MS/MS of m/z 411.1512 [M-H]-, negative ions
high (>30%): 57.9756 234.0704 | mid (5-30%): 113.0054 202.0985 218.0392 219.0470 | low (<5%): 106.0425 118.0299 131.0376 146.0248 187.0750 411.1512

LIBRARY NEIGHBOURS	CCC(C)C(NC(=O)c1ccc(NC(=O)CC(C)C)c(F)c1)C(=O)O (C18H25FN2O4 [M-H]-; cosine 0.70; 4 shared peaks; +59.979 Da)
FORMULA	C21H24N4O3S
FRAGMENTS	234.0704 C11H12N3OS-, 218.0392 C10H8N3OS-, 202.0985 C11H12N3O-, 113.0054 C3H3N3S-, 57.9756 CNS-
SMILES	CCOc1ccc(NC(=O)CSc2nnc(Cc3ccc(OC)cc3)n2C)cc1
INSTRUMENT	Orbitrap ID-X, MSn scans merged into one pseudo-MS2
COLLISION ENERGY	NCE 20/30/40/60 merged
